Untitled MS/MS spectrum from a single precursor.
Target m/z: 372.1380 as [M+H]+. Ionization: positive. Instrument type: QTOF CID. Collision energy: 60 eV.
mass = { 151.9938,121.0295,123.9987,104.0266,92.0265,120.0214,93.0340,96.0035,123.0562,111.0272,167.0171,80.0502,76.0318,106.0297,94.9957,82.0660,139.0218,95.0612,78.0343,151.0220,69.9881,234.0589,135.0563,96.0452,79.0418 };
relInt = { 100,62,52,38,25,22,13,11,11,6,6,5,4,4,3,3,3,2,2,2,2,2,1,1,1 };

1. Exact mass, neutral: 371.1304
2. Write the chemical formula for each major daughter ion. 123.0562 C6H7N2O+, 96.0035 C5H4S+, 93.0340 C6H5O+
3. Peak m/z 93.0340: C6H5O+
4. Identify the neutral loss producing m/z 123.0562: C13H15NO2S
5. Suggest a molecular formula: C19H21N3O3S
6. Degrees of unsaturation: 11
7. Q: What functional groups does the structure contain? amide; benzene ring; pyridine; piperidine
8. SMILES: CS(=O)c1ccc(C(=O)N2CCC(NC(=O)c3ccncc3)CC2)cc1
9. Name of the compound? N-[1-(4-methanesulfinylbenzoyl)piperidin-4-yl]pyridine-4-carboxamide
